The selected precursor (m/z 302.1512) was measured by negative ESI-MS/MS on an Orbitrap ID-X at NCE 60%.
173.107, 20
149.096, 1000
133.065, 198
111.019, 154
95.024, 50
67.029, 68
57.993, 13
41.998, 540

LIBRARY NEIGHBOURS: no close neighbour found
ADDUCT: [M-H]-
CANDIDATE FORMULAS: C16H21N3O3 (+0.6 ppm), C9H21N9OS (-1.7 ppm), C13H25ClF3NO (+2.6 ppm), C12H25F3NO2P (+3.2 ppm), C14H26NO4P (-4.8 ppm); 12 CHNOPSFCl formulas within 5 ppm
FORMULA: C16H21N3O3
FRAGMENTS: 41.998 CNO-
DIAGNOSTIC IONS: 41.998 = cyanate
GROUPS: amide; benzene ring
SMILES: Cc1nonc1NC(=O)C(C)Oc1ccc(C(C)(C)C)cc1
